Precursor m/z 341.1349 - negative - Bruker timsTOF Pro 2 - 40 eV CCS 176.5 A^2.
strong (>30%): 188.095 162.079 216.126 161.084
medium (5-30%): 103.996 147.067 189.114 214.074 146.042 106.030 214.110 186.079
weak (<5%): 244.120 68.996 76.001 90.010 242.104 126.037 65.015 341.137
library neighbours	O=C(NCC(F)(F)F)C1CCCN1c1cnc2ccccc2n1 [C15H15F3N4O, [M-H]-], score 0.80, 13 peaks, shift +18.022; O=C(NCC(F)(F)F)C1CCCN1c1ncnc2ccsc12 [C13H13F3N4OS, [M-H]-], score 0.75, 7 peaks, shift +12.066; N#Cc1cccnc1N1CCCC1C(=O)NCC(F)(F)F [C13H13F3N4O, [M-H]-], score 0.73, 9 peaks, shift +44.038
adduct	[M-H]-
formula	C14H17F3N6O
fragments	216.126 C11H14N5-, 188.095 C9H10N5-, 162.079 C7H8N5-, 161.084 C8H9N4-, 103.996 C3F2NO-
rdbe	8
groups	amide; pyrrolidine; pyrazole; pyrimidine; trifluoromethyl
smiles	Cc1nc(N2CCCC2C(=O)NCC(F)(F)F)c2cnn(C)c2n1
name	1-{1,6-dimethyl-1H-pyrazolo[3,4-d]pyrimidin-4-yl}-N-(2,2,2-trifluoroethyl)pyrrolidine-2-carboxamide
